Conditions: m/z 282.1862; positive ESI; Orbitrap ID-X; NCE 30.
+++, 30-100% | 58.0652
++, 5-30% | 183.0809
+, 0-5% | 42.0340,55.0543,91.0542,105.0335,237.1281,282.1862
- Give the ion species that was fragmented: [M+H]+
- Neutral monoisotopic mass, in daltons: 281.1780
- Formula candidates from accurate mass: C9H24FN7S (-3.1 ppm), C19H23NO (+3.4 ppm), C9H21F2N7O (+4.8 ppm); 6 CHNOPSFCl formulas within 5 ppm
- Which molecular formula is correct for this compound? C19H23NO
- Determine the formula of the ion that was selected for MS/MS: C19H24NO+
- Assign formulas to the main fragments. 183.0809 C13H11O+, 58.0652 C3H8N+, 55.0543 C4H7+
- What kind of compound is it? Benzenoids > Benzene and substituted derivatives > Diphenylmethanes
- Known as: Blarcamesine
- Which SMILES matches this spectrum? C(C1CCOC1(c1ccccc1)c1ccccc1)N(C)C
